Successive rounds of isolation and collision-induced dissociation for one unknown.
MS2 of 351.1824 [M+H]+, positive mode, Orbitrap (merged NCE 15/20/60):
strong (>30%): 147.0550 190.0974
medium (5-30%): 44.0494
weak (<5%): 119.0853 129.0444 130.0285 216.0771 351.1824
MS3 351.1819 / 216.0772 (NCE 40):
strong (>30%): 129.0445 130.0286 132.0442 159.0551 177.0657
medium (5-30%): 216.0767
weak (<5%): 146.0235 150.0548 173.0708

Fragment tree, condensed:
C20H23N4O2+, minus C9H13N gives C11H10N3O2+
1. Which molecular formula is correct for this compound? C20H22N4O2
2. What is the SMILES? [nH]1c(CN(C)C(=O)NCCc2cccc(C)c2)nc2ccccc2c1=O
